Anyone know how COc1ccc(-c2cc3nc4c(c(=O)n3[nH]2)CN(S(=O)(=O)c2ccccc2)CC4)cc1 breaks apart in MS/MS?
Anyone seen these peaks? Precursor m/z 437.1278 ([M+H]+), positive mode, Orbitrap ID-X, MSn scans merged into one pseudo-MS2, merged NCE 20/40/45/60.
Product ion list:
<peaks>
96.0443  84
146.0599  110
173.0709  161
225.0897  62
226.0975  50
240.1131  89
267.1002  62
268.1080  999
269.1158  45
280.1081  43
295.1190  70
437.1275  257
</peaks>
